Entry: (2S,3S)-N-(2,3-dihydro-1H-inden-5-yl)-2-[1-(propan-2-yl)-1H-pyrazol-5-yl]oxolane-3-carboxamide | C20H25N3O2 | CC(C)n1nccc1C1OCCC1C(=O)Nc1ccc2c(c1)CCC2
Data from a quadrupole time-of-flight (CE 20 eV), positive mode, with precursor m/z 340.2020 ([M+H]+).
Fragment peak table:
30-100% at m/z 340.2029.
5-30% at m/z 121.0765 134.0969 139.0870 165.0664 280.1453 298.1558.
0-5% at m/z 160.0756.
Ion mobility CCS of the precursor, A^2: 190.2
